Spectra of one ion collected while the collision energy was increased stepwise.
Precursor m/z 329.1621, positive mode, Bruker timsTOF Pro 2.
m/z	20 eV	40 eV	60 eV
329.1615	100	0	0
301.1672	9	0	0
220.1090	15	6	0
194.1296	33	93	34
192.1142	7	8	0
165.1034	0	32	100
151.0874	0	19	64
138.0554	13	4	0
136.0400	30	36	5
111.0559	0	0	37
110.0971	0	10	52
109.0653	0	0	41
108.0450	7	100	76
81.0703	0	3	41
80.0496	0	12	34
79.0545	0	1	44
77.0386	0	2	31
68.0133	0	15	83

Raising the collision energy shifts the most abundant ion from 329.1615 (C17H21N4O3+) to 165.1034 (C9H13N2O+).
{"adduct": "[M+H]+", "fragments": "220.1090 C11H14N3O2+, 194.1296 C10H16N3O+, 165.1034 C9H13N2O+, 151.0874 C8H11N2O+, 138.0554 C7H8NO2+, 136.0400 C7H6NO2+, 111.0559 C5H7N2O+, 110.0971 C7H12N+", "formula": "C17H20N4O3", "smiles": "Cc1nnc(C23CCCC2CN(C(=O)c2conc2C2CC2)C3)o1"}
